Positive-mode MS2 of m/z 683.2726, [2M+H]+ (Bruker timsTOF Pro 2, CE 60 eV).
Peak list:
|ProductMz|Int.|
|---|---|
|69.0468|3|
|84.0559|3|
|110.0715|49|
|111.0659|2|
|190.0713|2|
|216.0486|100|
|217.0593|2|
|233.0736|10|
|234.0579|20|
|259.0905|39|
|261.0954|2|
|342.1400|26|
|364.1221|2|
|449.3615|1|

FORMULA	C17H19N5OS
FRAGMENTS	342.1400 C17H20N5OS+, 259.0905 C14H15N2OS+, 233.0736 C12H13N2OS+, 216.0486 C12H10NOS+, 110.0715 C5H8N3+
SMILES	Cc1ccc(-c2nc(C(=O)NC(C)c3nncn3C)cs2)c(C)c1
NAME	2-(2,4-dimethylphenyl)-N-[1-(4-methyl-4H-1,2,4-triazol-3-yl)ethyl]-1,3-thiazole-4-carboxamide
